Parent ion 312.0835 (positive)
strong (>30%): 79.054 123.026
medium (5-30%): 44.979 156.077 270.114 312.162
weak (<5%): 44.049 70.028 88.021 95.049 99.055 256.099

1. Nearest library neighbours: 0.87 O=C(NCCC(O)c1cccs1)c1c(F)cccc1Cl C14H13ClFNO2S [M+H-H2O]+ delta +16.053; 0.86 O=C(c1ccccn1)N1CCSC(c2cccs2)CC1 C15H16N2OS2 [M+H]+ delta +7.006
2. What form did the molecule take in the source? [M+H]+
3. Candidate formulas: C13H17N3O2S2 (0.0 ppm), C6H14F4N5O3P (-2.6 ppm), C10H18FN3O3S2 (-3.7 ppm), C7H15Cl2N9O (-4.6 ppm); 30 CHNOPSFCl formulas within 5 ppm
4. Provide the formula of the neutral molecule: C13H17N3O2S2
5. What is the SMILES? N1CCN(C(=O)N2CCSC(c3cccs3)CC2)C1=O
6. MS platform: Orbitrap ID-X
7. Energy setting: NCE 60%
